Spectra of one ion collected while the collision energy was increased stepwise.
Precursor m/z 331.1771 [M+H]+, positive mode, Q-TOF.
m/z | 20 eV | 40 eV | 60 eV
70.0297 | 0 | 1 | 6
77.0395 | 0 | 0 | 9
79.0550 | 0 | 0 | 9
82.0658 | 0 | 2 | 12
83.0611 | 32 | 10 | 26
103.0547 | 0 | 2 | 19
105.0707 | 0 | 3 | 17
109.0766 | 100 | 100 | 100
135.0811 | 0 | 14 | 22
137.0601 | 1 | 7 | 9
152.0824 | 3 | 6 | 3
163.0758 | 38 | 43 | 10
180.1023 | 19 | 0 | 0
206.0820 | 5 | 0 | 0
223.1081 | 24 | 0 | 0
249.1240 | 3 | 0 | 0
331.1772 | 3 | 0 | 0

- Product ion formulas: 223.1081 C11H15N2O3+, 180.1023 C10H14NO2+, 163.0758 C10H11O2+, 135.0811 C9H11O+, 109.0766 C6H9N2+, 105.0707 C8H9+, 103.0547 C8H7+, 83.0611 C4H7N2+
- What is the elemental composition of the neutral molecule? C17H22N4O3
- Proper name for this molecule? 1-(7-methoxy-3,4-dihydro-2H-1-benzopyran-3-yl)-3-[1-(1-methyl-1H-pyrazol-4-yl)ethyl]urea
- Structural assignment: COc1ccc2c(c1)OCC(NC(=O)NC(C)c1cnn(C)c1)C2
